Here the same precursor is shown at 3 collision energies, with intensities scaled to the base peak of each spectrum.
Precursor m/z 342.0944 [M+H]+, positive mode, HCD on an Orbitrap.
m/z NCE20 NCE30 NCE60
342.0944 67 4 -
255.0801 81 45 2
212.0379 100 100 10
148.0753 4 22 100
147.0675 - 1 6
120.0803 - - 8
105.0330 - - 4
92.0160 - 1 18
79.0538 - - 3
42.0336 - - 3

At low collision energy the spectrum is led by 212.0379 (C9H10NO3S+); at high energy, 148.0753 (C9H10NO+) takes over.
{"formula": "C14H19N3O3S2", "smiles": "CCSC1=NCCN1C(=O)c1ccc(S(=O)(=O)N(C)C)cc1"}
